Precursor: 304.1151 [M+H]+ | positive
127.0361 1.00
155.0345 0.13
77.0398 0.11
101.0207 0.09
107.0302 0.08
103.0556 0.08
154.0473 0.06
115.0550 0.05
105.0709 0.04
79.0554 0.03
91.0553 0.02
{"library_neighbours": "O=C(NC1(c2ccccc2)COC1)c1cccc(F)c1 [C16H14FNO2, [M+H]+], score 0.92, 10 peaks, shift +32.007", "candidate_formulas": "C17H15F2NO2 (+2.4 ppm), C9H14FN7O4 (-4.3 ppm), C23H13N (+10.0 ppm); 43 CHNOPSFCl formulas within 10 ppm", "formula": "C17H15F2NO2", "fragments": "154.0473 C8H6F2N+, 127.0361 C7H5F2+", "smiles": "O=C(NC1(c2ccccc2)COC1)c1ccc(C(F)F)cc1", "instrument": "Bruker timsTOF Pro 2", "collision_energy": "60 eV", "ccs": "170.2"}
